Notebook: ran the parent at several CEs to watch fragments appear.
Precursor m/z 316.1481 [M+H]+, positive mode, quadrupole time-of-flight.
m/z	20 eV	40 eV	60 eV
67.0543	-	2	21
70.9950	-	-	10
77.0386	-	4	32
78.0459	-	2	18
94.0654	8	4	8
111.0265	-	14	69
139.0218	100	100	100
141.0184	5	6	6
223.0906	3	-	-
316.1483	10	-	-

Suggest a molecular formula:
C17H21N3OS
Give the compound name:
1-(2,5-dimethylthiophene-3-carbonyl)-4-[(pyridin-3-yl)methyl]piperazine
Tentative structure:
s1c(C)cc(C(=O)N2CCN(Cc3cccnc3)CC2)c1C
